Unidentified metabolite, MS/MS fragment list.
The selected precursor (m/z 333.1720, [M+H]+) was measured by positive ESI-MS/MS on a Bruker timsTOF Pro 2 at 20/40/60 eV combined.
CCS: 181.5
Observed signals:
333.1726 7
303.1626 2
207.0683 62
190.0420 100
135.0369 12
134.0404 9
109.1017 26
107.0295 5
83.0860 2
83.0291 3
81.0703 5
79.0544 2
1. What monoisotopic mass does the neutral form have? 332.1649
2. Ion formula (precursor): C17H22FN4O2+
3. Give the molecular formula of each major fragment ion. 207.0683 C9H8FN4O+; 190.0420 C9H5FN3O+; 109.1017 C8H13+; 81.0703 C6H9+
4. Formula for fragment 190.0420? C9H5FN3O+
5. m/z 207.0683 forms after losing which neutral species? C8H14O
6. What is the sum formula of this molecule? C17H21FN4O2
7. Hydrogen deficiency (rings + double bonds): 9
8. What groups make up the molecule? amide; alcohol; benzene ring; aryl fluoride
9. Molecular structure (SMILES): C1CC1C(NC(=O)c1cnn(-c2ccc(F)cc2)n1)C(C)(C)CO
